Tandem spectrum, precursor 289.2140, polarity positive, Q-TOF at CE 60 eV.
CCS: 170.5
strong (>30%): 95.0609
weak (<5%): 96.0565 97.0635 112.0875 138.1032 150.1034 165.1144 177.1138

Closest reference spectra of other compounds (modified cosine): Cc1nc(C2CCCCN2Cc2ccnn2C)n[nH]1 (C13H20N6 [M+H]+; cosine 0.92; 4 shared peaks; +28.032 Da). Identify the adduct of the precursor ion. [M+H]+. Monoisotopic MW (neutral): 288.2062. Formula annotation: C15H24N6. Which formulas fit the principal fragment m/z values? 165.1144 C8H13N4+, 112.0875 C5H10N3+, 95.0609 C5H7N2+. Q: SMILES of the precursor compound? CC(C)c1nc(C2CCCCN2Cc2ccnn2C)n[nH]1. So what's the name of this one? 1-[(1-methyl-1H-pyrazol-5-yl)methyl]-2-[5-(propan-2-yl)-1H-1,2,4-triazol-3-yl]piperidine.
